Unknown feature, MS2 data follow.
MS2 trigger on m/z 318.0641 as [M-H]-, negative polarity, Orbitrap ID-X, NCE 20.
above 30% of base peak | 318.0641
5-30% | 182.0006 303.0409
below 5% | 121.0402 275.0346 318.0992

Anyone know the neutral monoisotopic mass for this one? 319.0724. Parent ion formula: C15H13ClN3O3-. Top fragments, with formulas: 303.0409 C14H10ClN3O3-; 182.0006 C8H5ClNO2-. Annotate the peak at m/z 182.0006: C8H5ClNO2-. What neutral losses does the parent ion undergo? CH3 (a methyl radical) to 303.0409. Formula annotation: C15H14ClN3O3. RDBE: 10. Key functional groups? amide, methoxy, benzene ring, pyridine, aryl chloride. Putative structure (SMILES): COc1cc(Cl)c(C=NNC(=O)c2ccncc2)cc1OC.
